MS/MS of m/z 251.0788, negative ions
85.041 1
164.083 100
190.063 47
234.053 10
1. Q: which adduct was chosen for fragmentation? [M-H]-
2. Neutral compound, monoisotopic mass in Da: 252.0859
3. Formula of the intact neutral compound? C10H12N4O4
4. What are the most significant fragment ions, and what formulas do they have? 234.053 C10H8N3O4-; 190.063 C9H8N3O2-; 164.083 C8H10N3O-
5. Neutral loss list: H3N (ammonia) to 234.053
6. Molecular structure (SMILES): NC(=O)NCCNC(=O)c1cccc(C(=O)O)n1
7. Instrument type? Bruker timsTOF Pro 2
8. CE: 20 eV
9. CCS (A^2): 151.6
